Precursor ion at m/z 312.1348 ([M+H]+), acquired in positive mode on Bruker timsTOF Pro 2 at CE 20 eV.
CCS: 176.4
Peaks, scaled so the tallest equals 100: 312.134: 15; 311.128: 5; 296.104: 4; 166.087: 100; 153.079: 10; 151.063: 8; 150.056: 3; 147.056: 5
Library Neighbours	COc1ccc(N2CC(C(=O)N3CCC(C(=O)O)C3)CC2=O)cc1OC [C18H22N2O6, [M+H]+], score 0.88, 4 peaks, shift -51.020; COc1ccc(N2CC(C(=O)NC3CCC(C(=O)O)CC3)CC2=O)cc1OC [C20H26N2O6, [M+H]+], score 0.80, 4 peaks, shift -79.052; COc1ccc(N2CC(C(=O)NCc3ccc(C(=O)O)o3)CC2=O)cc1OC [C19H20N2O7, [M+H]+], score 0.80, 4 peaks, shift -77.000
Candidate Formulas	C12H20F3N3OS (-1.3 ppm), C17H17N3O3 (+1.7 ppm), C11H18N7O2P (+5.0 ppm), C12H26ClN3S2 (+6.0 ppm), C17H20ClF2N (+7.4 ppm); 37 CHNOPSFCl formulas within 10 ppm
Formula	C17H17N3O3
Precursor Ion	C17H18N3O3+
Fragments	166.087 C9H12NO2+, 153.079 C8H11NO2+, 151.063 C8H9NO2+
Smiles	COc1ccc(OC)c(NCc2nnc(-c3ccccc3)o2)c1
